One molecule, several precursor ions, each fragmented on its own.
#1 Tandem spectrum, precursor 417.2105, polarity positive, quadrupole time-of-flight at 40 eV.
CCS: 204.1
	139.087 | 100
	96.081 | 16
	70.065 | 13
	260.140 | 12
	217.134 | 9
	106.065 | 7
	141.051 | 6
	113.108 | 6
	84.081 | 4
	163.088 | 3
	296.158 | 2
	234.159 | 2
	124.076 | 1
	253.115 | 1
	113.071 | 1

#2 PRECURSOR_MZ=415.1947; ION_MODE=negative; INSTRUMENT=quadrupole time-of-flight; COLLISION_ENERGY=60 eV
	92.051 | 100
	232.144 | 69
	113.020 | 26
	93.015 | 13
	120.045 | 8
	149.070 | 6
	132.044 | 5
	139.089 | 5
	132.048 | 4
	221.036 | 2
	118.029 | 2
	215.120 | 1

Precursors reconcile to 416.2032 from 417.2105 as [M+H]+; 416.2020 from 415.1947 as [M-H]-.
1. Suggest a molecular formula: C22H26F2N4O2
2. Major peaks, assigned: from the [M-H]- precursor, 232.144 C13H18N3O-, 120.045 C7H6NO-, 113.020 C6H3F2-, 93.015 C6H2F-, 92.051 C6H6N-
3. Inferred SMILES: CC(NC(=O)NC1CCN(CC(=O)Nc2ccccc2)CC1)c1ccc(F)c(F)c1
